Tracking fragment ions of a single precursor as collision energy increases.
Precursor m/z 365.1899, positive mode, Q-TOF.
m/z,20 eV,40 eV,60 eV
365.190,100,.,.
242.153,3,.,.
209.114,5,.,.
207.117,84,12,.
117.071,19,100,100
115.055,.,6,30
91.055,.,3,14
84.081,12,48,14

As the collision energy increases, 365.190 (C19H29N2O3S+) gives way to 117.071 (C9H9+) as the dominant ion.
Adduct	[M+H]+
Formula	C19H28N2O3S
Smiles	CCCS(=O)(=O)NC1CCN(C(=O)CC2CCc3ccccc32)CC1
